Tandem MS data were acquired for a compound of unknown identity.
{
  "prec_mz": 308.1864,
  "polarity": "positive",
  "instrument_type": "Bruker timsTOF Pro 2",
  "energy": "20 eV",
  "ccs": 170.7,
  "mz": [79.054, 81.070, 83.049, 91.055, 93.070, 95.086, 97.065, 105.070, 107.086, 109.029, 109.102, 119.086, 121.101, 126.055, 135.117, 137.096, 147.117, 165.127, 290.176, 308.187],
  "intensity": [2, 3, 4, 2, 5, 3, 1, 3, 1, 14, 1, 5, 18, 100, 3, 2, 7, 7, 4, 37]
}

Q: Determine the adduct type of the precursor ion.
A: [M+H]+
Q: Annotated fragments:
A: 290.176 C17H24NO3+, 165.127 C11H17O+, 147.117 C11H15+, 126.055 C6H8NO2+, 121.101 C9H13+, 119.086 C9H11+, 109.029 C6H5O2+, 93.070 C7H9+
Q: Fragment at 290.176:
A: C17H24NO3+
Q: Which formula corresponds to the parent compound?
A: C17H25NO4
Q: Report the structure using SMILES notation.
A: Cc1ccc(C(=O)NC(C2CCOCC2)C2(CO)CCC2)o1
